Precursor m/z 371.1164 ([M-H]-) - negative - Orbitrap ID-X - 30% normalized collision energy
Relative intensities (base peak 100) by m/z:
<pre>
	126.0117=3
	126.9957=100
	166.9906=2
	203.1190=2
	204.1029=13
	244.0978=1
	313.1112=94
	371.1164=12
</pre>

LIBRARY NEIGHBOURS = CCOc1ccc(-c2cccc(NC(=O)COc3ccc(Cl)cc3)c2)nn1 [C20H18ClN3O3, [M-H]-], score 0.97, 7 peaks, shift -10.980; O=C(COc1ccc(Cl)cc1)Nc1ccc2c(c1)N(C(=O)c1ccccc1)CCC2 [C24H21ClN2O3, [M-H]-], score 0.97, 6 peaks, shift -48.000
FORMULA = C20H21ClN2O3
PRECURSOR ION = C20H20ClN2O3-
GROUPS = amide; lactam; benzene ring; aryl chloride
SMILES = Cc1ccc(NC(=O)COc2ccc(Cl)cc2)cc1N1CCCCC1=O
